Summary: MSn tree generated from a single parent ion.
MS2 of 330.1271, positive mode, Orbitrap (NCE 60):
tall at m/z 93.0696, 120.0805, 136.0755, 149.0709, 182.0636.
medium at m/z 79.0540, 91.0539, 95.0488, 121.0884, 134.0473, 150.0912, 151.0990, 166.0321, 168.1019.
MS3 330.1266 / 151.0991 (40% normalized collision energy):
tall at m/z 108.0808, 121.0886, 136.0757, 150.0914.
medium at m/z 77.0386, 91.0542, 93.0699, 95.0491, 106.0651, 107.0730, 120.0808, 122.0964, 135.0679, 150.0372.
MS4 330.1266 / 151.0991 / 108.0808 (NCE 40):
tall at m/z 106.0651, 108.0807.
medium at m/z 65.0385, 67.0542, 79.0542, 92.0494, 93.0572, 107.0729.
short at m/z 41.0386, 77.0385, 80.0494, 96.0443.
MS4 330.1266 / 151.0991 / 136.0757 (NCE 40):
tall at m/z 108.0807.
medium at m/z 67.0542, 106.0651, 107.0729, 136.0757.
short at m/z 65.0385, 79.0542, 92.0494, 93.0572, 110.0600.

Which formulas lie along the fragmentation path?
C17H20N3O2S+, minus C8H7N2OS gives C9H13NO+, minus C2H3O gives C7H10N+
C17H20N3O2S+, minus C8H7N2OS gives C9H13NO+, minus CH3 gives C8H10NO+
By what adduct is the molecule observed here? [M+H]+. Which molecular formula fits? C17H19N3O2S. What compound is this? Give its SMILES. COc1ccc2nc(SCc3ncc(C)c(OC)c3C)[nH]c2c1. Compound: Ufiprazole.
